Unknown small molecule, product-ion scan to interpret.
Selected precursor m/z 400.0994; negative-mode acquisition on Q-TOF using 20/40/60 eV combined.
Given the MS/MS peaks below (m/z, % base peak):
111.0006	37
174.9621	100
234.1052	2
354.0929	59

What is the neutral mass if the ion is [M+HCOO]-? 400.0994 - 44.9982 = 355.1012 Da.
Mass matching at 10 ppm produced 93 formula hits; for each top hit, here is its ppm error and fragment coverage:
C15H16ClF2N5O +0.1 ppm, 100%
C9H22N7O2PS2 -0.6 ppm, 100%
C17H22ClNO3S +0.9 ppm, 100%
C17H20Cl2FN3 -1.8 ppm, 100%
C11H17N9OS2 +4.1 ppm, 100%
Fragment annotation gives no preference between C17H22ClNO3S and C17H20Cl2FN3; C17H22ClNO3S is the formula (+0.9 ppm, RDBE 7).
The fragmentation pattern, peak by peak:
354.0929 C17H21ClNO3S-, loss of formic acid from the adduct (CH2O2)
174.9621 C6H4ClO2S-, loss of C12H19NO3
111.0006 C6H4Cl-, loss of C12H19NO5S
Hence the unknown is C1=C(CCNC(=O)CCS(=O)(=O)c2ccc(Cl)cc2)CCCC1, corresponding to C17H22ClNO3S.
